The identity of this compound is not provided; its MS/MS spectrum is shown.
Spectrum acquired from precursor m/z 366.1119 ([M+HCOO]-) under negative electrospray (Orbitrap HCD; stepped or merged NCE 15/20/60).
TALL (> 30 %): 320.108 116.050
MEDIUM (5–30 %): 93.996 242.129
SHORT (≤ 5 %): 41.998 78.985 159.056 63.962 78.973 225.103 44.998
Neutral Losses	CH2O2 (formic acid from the adduct) to 320.108
Formula	C15H19N3O3S
Smiles	CS(=O)(=O)N1CCCC(NC(=O)c2cc3ccccc3[nH]2)C1
Name	N-(1-methanesulfonylpiperidin-3-yl)-1H-indole-2-carboxamide
